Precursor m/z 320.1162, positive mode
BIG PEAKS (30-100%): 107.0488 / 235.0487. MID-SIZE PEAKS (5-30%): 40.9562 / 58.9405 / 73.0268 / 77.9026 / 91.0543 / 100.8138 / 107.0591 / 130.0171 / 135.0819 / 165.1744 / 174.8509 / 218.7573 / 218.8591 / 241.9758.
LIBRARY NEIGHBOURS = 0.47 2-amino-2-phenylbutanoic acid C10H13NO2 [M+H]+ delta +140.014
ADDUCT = [M+H]+
NEUTRAL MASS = 319.1088
CANDIDATE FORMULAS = C16H18ClN3O2 (+0.5 ppm), C17H21NOS2 (+7.7 ppm), C11H15F6N3O (-9.4 ppm); 55 CHNOPSFCl formulas within 10 ppm
FORMULA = C16H18ClN3O2
GROUPS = amide, benzene ring, pyrimidine, aryl chloride
SMILES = CCOc1ccccc1C(CC)NC(=O)c1ncncc1Cl
INSTRUMENT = Bruker timsTOF Pro 2
COLLISION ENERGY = 20/40/60 eV combined
CCS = 254.9
